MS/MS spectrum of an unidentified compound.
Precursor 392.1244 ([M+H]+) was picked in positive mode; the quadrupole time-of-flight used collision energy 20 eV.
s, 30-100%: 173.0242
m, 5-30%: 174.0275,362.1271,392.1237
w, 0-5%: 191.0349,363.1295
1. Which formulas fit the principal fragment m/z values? 173.0242 C10H5O3+
2. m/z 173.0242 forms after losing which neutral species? C11H13N3O2
3. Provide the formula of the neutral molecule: C21H17N3O5
4. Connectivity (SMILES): CCCOc1ccc(-c2nonc2NC(=O)c2cc3ccccc3oc2=O)cc1
